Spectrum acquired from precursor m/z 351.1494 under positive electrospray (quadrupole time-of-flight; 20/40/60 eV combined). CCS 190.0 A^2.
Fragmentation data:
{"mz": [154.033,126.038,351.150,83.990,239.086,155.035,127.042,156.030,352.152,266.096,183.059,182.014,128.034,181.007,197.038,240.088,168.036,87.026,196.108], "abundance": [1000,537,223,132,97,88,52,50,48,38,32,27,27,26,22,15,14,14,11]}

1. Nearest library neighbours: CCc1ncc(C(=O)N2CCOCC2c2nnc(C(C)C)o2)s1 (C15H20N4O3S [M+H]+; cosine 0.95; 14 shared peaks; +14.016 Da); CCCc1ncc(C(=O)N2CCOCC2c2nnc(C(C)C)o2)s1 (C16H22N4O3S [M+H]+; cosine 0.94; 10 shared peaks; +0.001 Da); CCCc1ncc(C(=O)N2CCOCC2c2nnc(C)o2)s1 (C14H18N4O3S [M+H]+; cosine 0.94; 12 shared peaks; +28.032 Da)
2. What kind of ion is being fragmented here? [M+H]+
3. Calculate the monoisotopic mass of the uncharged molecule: 350.1413
4. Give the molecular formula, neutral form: C16H22N4O3S
5. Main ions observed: 239.086 C11H15N2O2S+; 183.059 C8H11N2OS+; 154.033 C7H8NOS+; 126.038 C6H8NS+; 83.990 C3H2NS+
6. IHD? 8
7. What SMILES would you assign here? CC(C)c1nnc(C2COCCN2C(=O)c2cnc(C(C)C)s2)o1
